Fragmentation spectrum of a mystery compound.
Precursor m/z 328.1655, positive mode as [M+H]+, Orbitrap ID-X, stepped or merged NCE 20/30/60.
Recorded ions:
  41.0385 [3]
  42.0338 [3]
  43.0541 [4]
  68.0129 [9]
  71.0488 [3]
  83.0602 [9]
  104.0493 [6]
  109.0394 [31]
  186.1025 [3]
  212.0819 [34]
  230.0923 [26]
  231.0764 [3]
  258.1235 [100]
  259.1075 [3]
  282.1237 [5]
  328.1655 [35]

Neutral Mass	327.1583
Formula	C18H21N3O3
Smiles	CCOC(=O)c1c(C)nc(-c2ccccc2)nc1NC(=O)C(C)C
